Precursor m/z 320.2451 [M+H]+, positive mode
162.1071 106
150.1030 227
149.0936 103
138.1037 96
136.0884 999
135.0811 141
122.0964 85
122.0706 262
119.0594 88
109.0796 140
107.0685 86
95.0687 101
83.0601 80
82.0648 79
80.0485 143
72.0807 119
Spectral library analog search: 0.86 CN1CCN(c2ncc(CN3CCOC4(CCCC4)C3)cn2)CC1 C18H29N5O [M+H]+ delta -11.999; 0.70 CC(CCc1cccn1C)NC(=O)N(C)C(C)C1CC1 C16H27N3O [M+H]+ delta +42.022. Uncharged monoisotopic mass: 319.2372. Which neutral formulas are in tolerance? C14H30FN5O2 (-1.7 ppm), C17H29N5O (+1.9 ppm), C17H37NS2 (+3.4 ppm), C16H34ClN3O (-3.8 ppm), C16H33NO5 (+6.1 ppm); 7 CHNOPSFCl formulas within 10 ppm. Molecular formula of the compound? C17H29N5O. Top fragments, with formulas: 150.1030 C8H12N3+; 138.1037 C7H12N3+; 136.0884 C7H10N3+; 122.0964 C8H12N+; 122.0706 C6H8N3+; 119.0594 C7H7N2+; 80.0485 C5H6N+; 72.0807 C4H10N+. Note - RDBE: 6. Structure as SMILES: CC1CN(Cc2cnc(N3CCN(C)CC3)nc2)C(C)(C)CO1. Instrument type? Bruker timsTOF Pro 2. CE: 60 eV. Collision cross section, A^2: 190.1.
